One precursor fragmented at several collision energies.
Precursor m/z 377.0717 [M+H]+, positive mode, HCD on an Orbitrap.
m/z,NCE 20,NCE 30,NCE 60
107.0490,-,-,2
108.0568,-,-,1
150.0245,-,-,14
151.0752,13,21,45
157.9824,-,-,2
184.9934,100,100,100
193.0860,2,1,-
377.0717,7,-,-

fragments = 184.9934 C7H6ClN2S+, 151.0752 C9H11O2+, 150.0245 C7H6N2S+
formula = C18H17ClN2O3S
smiles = COc1ccc(CCC(=O)Nc2nc3ccc(Cl)cc3s2)cc1OC
